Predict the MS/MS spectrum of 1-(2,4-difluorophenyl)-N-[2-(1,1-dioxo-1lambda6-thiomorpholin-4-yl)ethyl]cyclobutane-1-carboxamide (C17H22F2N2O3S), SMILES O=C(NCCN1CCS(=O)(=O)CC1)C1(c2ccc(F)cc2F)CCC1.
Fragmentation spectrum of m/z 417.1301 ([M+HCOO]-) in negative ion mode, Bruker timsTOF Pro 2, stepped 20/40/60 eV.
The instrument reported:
ABUNDANT: m/z 351.1183 [C17H20FN2O3S-] 190.0680
LESS ABUNDANT: m/z 162.0365 [C9H5FNO-] 78.9860 [CH3O2S-] 105.0015 [C3H5O2S-] 259.1254 [C15H16FN2O-] 371.1252 [C17H21F2N2O3S-]
LOW ABUNDANCE: m/z 417.1313 216.0829 [C13H11FNO-]
CCS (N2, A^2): 186.6
